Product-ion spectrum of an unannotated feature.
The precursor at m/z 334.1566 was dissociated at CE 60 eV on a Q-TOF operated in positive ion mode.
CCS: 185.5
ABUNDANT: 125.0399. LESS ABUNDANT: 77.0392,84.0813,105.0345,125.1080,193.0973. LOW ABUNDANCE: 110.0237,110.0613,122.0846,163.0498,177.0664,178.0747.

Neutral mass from [M+H]+: 334.1566 - 1.0073 = 333.1493 Da.
Even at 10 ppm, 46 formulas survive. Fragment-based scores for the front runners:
C17H20FN3O3 +1.4 ppm, 100%
C20H19N3O2 +4.8 ppm, 100%
C17H23N3O2S -5.3 ppm, 100%
C20H19N3O2 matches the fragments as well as C17H20FN3O3; still, the formula is C17H20FN3O3 (+1.4 ppm, RDBE 9).
Reading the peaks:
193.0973 C10H13N2O2+, loss of C7H8FNO
125.1080 C7H13N2+, loss of C10H8FNO3
125.0399 C7H6FO+, loss of C10H15N3O2
Annotated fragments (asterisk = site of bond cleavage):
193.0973 *C(=O)c1c(C)nc(C(C)(C)C)[nH]c1=O
125.0399 *Cc1ccc(O)c(F)c1
What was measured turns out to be Cc1nc(C(C)(C)C)[nH]c(=O)c1C(=O)NCc1ccc(O)c(F)c1, i.e. C17H20FN3O3.
